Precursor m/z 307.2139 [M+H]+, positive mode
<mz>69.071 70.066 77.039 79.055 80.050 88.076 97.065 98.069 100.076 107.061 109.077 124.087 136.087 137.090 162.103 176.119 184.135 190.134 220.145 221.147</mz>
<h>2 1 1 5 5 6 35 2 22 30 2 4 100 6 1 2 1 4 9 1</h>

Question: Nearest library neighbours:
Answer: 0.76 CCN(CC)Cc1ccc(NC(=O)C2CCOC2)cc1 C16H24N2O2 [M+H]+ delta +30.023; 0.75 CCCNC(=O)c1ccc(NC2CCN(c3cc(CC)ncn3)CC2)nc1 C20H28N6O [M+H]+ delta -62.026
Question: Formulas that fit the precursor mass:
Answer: C16H26N4O2 (+3.4 ppm), C15H30O6 (+7.8 ppm), C9H23FN10O (+8.5 ppm); 12 CHNOPSFCl formulas within 10 ppm
Question: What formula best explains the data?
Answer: C16H26N4O2
Question: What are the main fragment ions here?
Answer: 136.087 C7H10N3+; 107.061 C6H7N2+; 97.065 C6H9O+
Question: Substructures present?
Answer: tertiary amine, morpholine
Question: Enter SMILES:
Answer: O1CCN(C2(CNc3nc(C)cnc3C)CCCOC2)CC1
Question: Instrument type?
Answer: Bruker timsTOF Pro 2
Question: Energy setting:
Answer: 40 eV
Question: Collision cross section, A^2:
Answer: 169.8
